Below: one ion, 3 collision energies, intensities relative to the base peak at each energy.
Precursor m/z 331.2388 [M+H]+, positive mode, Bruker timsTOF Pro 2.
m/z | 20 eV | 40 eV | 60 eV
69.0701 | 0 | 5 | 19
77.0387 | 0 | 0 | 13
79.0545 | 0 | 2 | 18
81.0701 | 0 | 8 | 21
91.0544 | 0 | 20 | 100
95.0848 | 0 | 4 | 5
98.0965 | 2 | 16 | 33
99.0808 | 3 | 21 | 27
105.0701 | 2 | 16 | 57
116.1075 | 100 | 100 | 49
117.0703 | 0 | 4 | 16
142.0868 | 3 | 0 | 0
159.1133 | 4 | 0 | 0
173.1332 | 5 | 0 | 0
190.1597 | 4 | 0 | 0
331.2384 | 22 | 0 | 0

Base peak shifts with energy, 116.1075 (C6H14NO+) first, then 91.0544 (C7H7+) at the top of the ramp.
Assigned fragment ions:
117.0703 C9H9+, 116.1075 C6H14NO+, 105.0701 C8H9+, 99.0808 C6H11O+, 98.0965 C6H12N+, 91.0544 C7H7+, 81.0701 C6H9+, 79.0545 C6H7+
What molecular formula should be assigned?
C20H30N2O2
Canonical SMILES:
CC(NC(=O)NCCC1CCOC1)C1(c2ccccc2)CCCC1
